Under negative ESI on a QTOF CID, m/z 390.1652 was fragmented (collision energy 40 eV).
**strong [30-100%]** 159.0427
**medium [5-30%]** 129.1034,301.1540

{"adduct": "[M+HCOO]-", "formula": "C16H22F3N3O2", "fragments": "301.1540 C15H20F3N2O-, 159.0427 C8H6F3-, 129.1034 C6H13N2O-", "smiles": "CC(C)CC(NC(N)=O)C(=O)NCCc1ccc(C(F)(F)F)cc1"}
